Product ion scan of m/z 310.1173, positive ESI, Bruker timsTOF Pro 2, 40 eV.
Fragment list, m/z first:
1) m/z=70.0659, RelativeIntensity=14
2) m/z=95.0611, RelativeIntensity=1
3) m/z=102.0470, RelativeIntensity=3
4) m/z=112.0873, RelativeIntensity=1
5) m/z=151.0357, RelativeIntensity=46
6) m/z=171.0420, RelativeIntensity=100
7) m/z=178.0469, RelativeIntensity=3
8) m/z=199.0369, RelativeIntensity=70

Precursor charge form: [M+H]+. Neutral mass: 309.1089. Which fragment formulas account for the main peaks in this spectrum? 171.0420 C9H6F3+; 151.0357 C9H5F2+; 70.0659 C4H8N+. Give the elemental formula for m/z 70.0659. C4H8N+. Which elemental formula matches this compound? C15H14F3N3O. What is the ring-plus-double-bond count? 9. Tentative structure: NC1(c2noc(C=Cc3ccc(C(F)(F)F)cc3)n2)CCC1.
